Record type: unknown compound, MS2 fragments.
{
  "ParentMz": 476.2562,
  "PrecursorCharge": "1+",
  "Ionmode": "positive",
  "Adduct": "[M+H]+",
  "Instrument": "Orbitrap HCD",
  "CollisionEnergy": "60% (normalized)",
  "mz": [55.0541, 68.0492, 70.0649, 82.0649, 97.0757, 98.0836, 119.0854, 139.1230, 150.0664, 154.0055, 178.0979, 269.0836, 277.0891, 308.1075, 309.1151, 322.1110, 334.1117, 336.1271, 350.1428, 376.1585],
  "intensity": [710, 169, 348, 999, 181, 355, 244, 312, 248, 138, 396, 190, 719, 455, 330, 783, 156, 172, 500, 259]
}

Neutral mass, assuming [M+H]+: 476.2562 - 1.0073 = 475.2489 Da.
Filtering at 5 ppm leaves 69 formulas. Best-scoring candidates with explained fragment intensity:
C18H34FN9O3S 0.0 ppm, 69%
C22H35F2N3O6 -1.0 ppm, 70%
C26H30FN7O -1.4 ppm, 90%
C15H35F2N9O4S -2.4 ppm, 71%
The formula C26H30FN7O best accounts for the observed fragments, at -1.4 ppm and RDBE 15.
Main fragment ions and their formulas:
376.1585 C21H19FN5O+, loss of C5H12N2
350.1428 C19H17FN5O+, loss of C7H14N2
322.1110 C17H13FN5O+, loss of C9H18N2
277.0891 C16H10FN4+, loss of C10H21N3O
139.1230 C8H15N2+, loss of C18H16FN5O
98.0836 C5H10N2+, loss of C21H21FN5O
82.0649 C5H8N+, loss of C21H23FN6O
70.0649 C4H8N+, loss of C22H23FN6O
55.0541 C4H7+, loss of C22H24FN7O
Fragment-to-structure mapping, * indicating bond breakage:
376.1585 *C1CCN(c2cnc3c(-c4ccnc5cc(F)c(OC)cc45)cnn3c2)CC1
98.0836 *N1CCN(C)CC1
82.0649 *C1CCN(*)CC1
Solution: ALK2-IN-4 (C26H30FN7O), SMILES COc1cc2c(-c3cnn4cc(N5CCC(N6CCN(C)CC6)CC5)cnc34)ccnc2cc1F.
